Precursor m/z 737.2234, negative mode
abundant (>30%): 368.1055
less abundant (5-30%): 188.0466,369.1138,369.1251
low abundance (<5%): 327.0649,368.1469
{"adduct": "[2M-H]-", "formula": "C19H19N3O3S", "precursor_ion": "C38H37N6O6S2-", "smiles": "C=CCn1c(SCc2cc(=O)oc3c(C)c(O)ccc23)nnc1C1CC1", "instrument": "Bruker timsTOF Pro 2", "collision_energy": "40 eV", "ccs": "256.9"}
